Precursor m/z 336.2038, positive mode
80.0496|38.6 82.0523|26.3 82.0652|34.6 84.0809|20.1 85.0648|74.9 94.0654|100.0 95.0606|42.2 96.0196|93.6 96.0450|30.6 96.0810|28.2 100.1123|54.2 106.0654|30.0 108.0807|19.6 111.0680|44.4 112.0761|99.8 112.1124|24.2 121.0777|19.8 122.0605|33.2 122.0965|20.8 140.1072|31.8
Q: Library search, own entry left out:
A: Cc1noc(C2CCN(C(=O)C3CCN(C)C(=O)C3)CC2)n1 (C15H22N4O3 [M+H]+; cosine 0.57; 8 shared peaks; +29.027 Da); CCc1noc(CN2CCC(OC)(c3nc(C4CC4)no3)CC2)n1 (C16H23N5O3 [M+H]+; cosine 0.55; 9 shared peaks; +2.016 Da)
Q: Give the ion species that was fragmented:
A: [M+H]+
Q: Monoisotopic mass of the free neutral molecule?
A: 335.1957
Q: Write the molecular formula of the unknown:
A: C16H25N5O3
Q: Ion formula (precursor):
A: C16H26N5O3+
Q: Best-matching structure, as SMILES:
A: CCC1(CC)CNC(=O)C1NC(=O)c1cn(C2CCOCC2)nn1
Q: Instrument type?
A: Bruker timsTOF Pro 2
Q: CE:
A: 60 eV
Q: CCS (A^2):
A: 185.4
